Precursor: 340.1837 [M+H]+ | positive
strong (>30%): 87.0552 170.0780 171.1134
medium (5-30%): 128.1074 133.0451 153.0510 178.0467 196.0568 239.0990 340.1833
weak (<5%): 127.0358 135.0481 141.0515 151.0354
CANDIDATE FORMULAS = C14H24F3N3O3 (-1.6 ppm), C17H23F2N3O2 (+1.7 ppm), C14H30ClN3O2S (+5.0 ppm), C15H31FNO2PS (-9.7 ppm); 31 CHNOPSFCl formulas within 10 ppm
FORMULA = C17H23F2N3O2
FRAGMENTS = 239.0990 C12H13F2N2O+; 171.1134 C8H15N2O2+; 170.0780 C9H10F2N+; 153.0510 C9H7F2+; 87.0552 C3H7N2O+
GROUPS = amide; urea; benzene ring; aryl fluoride
NAME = N-{2-[(5,8-difluoro-1,2,3,4-tetrahydroisoquinoline-2-carbonyl)amino]ethyl}-2,2-dimethylpropanamide
SMILES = CC(C)(C)C(=O)NCCNC(=O)N1CCc2c(F)ccc(F)c2C1
INSTRUMENT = Bruker timsTOF Pro 2
COLLISION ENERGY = stepped 20/40/60 eV
CCS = 186.6
